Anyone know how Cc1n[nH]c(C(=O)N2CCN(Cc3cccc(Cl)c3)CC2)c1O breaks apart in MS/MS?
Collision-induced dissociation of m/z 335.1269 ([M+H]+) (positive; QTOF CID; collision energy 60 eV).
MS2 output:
ProductMz  Relative
  125.034        34
  125.016       100
  124.051         3
   99.000        11
   89.039        22
   85.076         4
